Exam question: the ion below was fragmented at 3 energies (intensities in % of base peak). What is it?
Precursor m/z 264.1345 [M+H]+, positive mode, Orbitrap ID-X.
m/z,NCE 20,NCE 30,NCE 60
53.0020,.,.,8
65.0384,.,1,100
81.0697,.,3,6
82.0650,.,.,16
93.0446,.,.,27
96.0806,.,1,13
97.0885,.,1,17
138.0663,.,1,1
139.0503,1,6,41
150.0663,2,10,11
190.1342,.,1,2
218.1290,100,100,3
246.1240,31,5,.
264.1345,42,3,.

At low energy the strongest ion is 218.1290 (C12H16N3O+), but at high energy 65.0384 (C5H5+) outgrows it.
Q: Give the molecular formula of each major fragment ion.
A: 246.1240 C13H16N3O2+, 218.1290 C12H16N3O+, 150.0663 C7H8N3O+, 97.0885 C6H11N+, 96.0806 C6H10N+, 93.0446 C5H5N2+, 82.0650 C5H8N+, 65.0384 C5H5+
Q: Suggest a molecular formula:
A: C13H17N3O3
Q: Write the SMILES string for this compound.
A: c1(C(=O)N2CCCC(C)(C(=O)O)C2)ccc(C)nn1
Q: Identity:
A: 3-methyl-1-(6-methylpyridazine-3-carbonyl)piperidine-3-carboxylic acid
